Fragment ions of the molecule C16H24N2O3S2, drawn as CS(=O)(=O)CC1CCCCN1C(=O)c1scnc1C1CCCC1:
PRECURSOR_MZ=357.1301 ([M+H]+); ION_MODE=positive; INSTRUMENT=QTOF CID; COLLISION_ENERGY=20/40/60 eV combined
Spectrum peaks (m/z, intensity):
81.071[75]
91.055[65]
118.066[72]
124.076[100]
126.038[100]
135.027[96]
136.023[56]
162.038[299]
180.048[735]
204.069[51]
245.166[74]
357.131[1000]
